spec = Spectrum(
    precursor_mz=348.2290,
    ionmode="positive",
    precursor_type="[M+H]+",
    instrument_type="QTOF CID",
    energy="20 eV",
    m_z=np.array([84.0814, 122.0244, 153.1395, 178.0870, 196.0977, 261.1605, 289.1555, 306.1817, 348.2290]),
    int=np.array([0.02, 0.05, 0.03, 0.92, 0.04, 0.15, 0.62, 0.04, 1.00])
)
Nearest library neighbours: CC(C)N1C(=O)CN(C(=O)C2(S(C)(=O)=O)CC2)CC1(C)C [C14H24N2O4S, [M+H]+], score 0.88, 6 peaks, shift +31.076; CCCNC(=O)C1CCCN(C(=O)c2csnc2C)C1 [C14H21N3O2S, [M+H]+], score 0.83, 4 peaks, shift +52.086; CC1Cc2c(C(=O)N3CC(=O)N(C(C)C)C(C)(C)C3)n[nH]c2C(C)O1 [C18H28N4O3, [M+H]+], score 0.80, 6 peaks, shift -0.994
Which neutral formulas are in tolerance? C16H30FN3O4 (-0.9 ppm), C19H29N3O3 (+2.4 ppm), C13H30N7O2P (+5.4 ppm); 19 CHNOPSFCl formulas within 10 ppm
From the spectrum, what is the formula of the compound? C19H29N3O3
Canonical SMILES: c1(C(=O)N2CC(=O)N(C(C)C)C(C)(C)C2)cccn(CC(C)C)c1=O
